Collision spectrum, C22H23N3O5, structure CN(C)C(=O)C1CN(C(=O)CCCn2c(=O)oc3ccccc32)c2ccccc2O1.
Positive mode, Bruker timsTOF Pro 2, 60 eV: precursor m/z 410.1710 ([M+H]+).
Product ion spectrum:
s, >30%	77.039 [C6H5+], 148.040 [C8H6NO2+]
m, 5-30%	100.076 [C5H10NO+], 104.050 [C7H6N+], 134.060 [C8H8NO+], 136.040 [C7H6NO2+], 160.077 [C10H10NO+], 176.071 [C10H10NO2+]
